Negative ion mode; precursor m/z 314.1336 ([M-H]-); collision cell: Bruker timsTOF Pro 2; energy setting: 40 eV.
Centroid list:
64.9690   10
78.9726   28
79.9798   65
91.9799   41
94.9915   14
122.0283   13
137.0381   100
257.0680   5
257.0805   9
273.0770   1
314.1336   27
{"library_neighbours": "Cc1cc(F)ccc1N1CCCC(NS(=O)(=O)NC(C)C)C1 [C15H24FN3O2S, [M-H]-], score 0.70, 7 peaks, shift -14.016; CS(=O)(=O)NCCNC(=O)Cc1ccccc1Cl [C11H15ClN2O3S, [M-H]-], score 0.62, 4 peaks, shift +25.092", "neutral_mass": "315.1417", "candidate_formulas": "C16H23ClFNO2 (+2.4 ppm), C14H22FN3O2S (-2.5 ppm), C9H17F4N7O (-7.0 ppm), C10H26N3O4PS (+8.6 ppm); 34 CHNOPSFCl formulas within 10 ppm", "formula": "C14H22FN3O2S", "fragments": "137.0381 C3H9N2O2S-, 122.0283 C3H8NO2S-, 94.9915 H3N2O2S-, 91.9799 CH2NO2S-, 79.9798 H2NO2S-, 78.9726 HNO2S-, 64.9690 HO2S-", "smiles": "C1C(CNS(=O)(=O)NCCC)CCN1c1ccc(F)cc1", "name": "({[1-(4-fluorophenyl)pyrrolidin-3-yl]methyl}sulfamoyl)(propyl)amine"}
